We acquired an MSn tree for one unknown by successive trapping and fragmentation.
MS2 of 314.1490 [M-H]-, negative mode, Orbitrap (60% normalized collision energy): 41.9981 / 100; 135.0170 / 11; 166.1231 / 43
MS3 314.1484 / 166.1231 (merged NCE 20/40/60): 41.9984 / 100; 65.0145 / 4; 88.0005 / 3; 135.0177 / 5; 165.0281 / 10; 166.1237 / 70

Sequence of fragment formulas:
C15H19F3N3O-, minus C5H3F3N2 gives C10H16NO-
Based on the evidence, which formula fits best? C15H20F3N3O. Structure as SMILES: C1CCCCC1C1CC1C(=O)NCc1ncc(C(F)(F)F)[nH]1.
